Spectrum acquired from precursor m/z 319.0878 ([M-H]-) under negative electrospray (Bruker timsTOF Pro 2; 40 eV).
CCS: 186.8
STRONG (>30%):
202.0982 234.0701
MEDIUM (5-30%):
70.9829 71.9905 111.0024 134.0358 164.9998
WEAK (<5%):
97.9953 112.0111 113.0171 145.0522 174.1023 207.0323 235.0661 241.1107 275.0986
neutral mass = 320.0943
formula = C14H16N4O3S
fragments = 134.0358 C6H4N3O-, 113.0171 C4H5N2S-, 112.0111 C4H4N2S-, 111.0024 C4H3N2S-
smiles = O=C(O)c1csc(CNC(=O)c2ccnn2C2CCCC2)n1
name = 2-{[(1-cyclopentyl-1H-pyrazol-5-yl)formamido]methyl}-1,3-thiazole-4-carboxylic acid
